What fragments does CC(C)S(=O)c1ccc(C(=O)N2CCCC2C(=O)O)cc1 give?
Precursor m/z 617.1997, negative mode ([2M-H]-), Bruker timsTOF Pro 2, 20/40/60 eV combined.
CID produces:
151.993 | 11% C7H4O2S-
204.050 | 4% C11H10NOS-
220.042 | 3%
222.056 | 4%
266.050 | 58% C12H12NO4S-
308.096 | 100% C15H18NO4S-
